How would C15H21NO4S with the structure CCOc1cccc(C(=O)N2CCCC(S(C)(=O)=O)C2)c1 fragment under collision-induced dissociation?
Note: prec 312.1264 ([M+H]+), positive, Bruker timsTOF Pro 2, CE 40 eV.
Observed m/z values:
149.060 100 C9H9O2+
139.076 2
121.065 49 C8H9O+
121.029 17 C7H5O2+
93.034 7 C6H5O+
91.055 9 C7H7+
77.039 12 C6H5+
CCS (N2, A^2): 170.8
